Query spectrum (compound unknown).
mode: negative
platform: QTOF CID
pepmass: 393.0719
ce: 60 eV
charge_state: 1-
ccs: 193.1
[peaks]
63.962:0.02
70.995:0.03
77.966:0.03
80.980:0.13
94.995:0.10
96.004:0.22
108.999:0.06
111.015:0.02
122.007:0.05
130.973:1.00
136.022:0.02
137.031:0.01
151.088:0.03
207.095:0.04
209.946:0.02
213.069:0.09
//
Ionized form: [M-H]-. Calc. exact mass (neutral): 394.0788. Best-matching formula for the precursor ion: C15H22ClN2O4S2-. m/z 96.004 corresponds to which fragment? C5H4S-. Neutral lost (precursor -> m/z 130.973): C10H18N2O4S. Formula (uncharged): C15H23ClN2O4S2. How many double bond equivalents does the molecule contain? 5. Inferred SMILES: CCOC(=O)N1CCC(C(C)NS(=O)(=O)c2cc(C)c(Cl)s2)CC1.
